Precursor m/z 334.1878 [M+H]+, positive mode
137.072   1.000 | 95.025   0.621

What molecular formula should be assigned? C16H23N5O3
Formula, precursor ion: C16H24N5O3+
Formula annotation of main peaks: 137.072 C7H9N2O+; 95.025 C4H3N2O+
Total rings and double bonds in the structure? 8
Assigned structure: CCCn1cc(C(=O)N2CCOCC2c2nnc(C(C)C)o2)cn1
Instrument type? Bruker timsTOF Pro 2
Which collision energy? 20/40/60 eV combined
Collision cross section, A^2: 183.3
